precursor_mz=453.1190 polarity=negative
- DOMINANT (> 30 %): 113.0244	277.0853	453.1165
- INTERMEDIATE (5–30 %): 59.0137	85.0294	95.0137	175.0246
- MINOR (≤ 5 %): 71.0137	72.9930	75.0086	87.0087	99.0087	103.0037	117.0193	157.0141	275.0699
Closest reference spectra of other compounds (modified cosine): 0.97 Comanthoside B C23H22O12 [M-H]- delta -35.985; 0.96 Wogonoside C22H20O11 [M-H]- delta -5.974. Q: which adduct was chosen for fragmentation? [M-H]-. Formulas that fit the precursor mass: C24H22O9 (-0.2 ppm), C15H24FN4O9P (-0.5 ppm), C18H31O7PS2 (+3.1 ppm), C15H27ClF3N2O6P (+3.4 ppm); 167 CHNOPSFCl formulas within 5 ppm. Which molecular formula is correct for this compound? C24H22O9. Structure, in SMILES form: O=C(O)C1OC(Oc2c(-c3ccccc3)cc(O)c(-c3ccccc3)c2O)C(O)C(O)C1O. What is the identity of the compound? Echoside C. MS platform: Orbitrap ID-X. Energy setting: 20% (normalized).
